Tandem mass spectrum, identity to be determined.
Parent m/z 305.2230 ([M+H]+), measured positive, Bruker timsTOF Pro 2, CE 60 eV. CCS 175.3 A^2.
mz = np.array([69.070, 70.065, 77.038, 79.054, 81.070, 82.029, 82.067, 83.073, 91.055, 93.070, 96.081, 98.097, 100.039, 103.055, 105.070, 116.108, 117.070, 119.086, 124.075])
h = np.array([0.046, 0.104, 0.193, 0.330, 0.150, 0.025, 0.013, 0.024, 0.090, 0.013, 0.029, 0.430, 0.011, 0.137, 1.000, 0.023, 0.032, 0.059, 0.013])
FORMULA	C18H28N2O2
NAME	(2S,4S)-4-hydroxy-2-methyl-N-[2-methyl-2-(3-methylphenyl)propyl]piperidine-1-carboxamide
SMILES	Cc1cccc(C(C)(C)CNC(=O)N2CCC(O)CC2C)c1
